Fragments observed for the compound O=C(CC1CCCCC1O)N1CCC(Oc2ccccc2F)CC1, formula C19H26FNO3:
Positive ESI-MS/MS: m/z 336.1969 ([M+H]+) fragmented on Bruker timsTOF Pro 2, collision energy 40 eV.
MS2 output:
[
84.081 Th / 0.46 (C5H10N+)
110.061 Th / 0.58
125.040 Th / 0.33 (C7H6FO+)
151.056 Th / 0.26 (C9H8FO+)
194.062 Th / 0.39 (C10H9FNO2+)
196.114 Th / 0.57 (C11H15FNO+)
222.093 Th / 1.00 (C12H13FNO2+)
318.186 Th / 0.24 (C19H25FNO2+)
]
Collision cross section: 182.2
